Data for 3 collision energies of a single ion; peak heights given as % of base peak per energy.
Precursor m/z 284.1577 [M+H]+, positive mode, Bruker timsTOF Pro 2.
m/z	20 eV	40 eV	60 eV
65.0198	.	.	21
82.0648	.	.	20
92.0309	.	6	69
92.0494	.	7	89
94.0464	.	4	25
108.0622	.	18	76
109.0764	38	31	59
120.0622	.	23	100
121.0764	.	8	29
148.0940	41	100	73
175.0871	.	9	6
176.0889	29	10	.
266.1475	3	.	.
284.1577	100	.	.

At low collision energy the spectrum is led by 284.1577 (C14H20F2N3O+); at high energy, 120.0622 (C5H8F2N+) takes over.
1. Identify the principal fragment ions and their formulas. 176.0889 C8H12F2NO+; 148.0940 C7H12F2N+; 121.0764 C7H9N2+; 120.0622 C5H8F2N+; 109.0764 C6H9N2+; 108.0622 C4H8F2N+; 94.0464 C3H6F2N+; 92.0494 C6H6N+
2. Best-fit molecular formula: C14H19F2N3O
3. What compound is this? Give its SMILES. C1CCC(C(=O)Nc2ccc(C)cn2)CN1CC(F)F
